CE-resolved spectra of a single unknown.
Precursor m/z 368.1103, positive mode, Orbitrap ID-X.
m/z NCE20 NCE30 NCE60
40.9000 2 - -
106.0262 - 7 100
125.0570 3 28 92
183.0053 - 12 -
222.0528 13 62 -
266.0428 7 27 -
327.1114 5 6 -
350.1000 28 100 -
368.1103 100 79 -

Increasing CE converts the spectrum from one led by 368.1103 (C18H19NNaO6+) to one led by 106.0262 (C4H5NNaO+).
ADDUCT	[M+Na]+
FRAGMENTS	350.1000 C18H17NNaO5+, 266.0428 C13H9NNaO4+, 222.0528 C12H9NNaO2+, 183.0053 C9H4NaO3+, 125.0570 C5H10NaO2+, 106.0262 C4H5NNaO+
FORMULA	C18H19NO6
SMILES	CC1=C(C(=O)OCC2CCCO2)C2(O)C(=O)c3ccccc3C2(O)N1
